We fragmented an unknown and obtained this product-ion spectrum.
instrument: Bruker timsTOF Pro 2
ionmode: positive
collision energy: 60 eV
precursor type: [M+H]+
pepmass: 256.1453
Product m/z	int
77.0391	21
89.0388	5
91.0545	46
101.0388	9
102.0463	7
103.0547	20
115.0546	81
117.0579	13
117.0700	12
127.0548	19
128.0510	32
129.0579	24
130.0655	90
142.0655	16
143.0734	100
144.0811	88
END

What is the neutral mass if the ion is [M+H]+? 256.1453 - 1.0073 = 255.1380 Da.
Candidates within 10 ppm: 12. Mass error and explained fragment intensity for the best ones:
C12H18FN3O2 -1.1 ppm, 27%
C13H22NO2P -3.1 ppm, 21%
C15H17N3O +3.4 ppm, 95%
C8H14FN9 +9.4 ppm, 95%
C12H21N3OS -9.8 ppm, 21%
Coverage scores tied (C15H17N3O, C8H14FN9); formula set to C15H17N3O (+3.4 ppm, RDBE 9).
Fragment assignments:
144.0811 C10H10N+, loss of C5H8N2O
143.0734 C10H9N+, loss of C5H9N2O
142.0655 C10H8N+, loss of C5H10N2O
130.0655 C9H8N+, loss of C6H10N2O; indolylmethyl (quinolinium)
129.0579 C9H7N+, loss of C6H11N2O
128.0510 C9H6N+, loss of C6H12N2O
127.0548 C10H7+, loss of C5H11N3O
115.0546 C9H7+, loss of C6H11N3O
77.0391 C6H5+, loss of C9H13N3O; phenyl
Structural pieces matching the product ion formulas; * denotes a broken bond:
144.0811 *Cn1cc(C)c2ccccc21
143.0734 *Cn1cc(C)c2ccccc21
142.0655 *Cn1cc(C)c2ccccc21
130.0655 *n1cc(C)c2ccccc21
The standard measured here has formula C15H17N3O and structure n1(CC(=O)N(C)CCC#N)cc(C)c2ccccc21.
